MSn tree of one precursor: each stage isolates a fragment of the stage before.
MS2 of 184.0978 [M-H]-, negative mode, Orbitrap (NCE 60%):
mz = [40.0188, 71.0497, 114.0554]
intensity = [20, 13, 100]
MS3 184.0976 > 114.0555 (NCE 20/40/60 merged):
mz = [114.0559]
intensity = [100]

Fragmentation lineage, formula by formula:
C9H14NO3- -(C4H6O)-> C5H8NO2-
Question: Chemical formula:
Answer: C9H15NO3
Question: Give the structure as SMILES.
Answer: CC(C)C(=O)N1CCCC1C(=O)O
